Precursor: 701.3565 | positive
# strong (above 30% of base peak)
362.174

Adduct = [2M+Na]+
Formula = C21H25NO3
Instrument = Bruker timsTOF Pro 2
Collision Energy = 40 eV
Ccs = 268.8
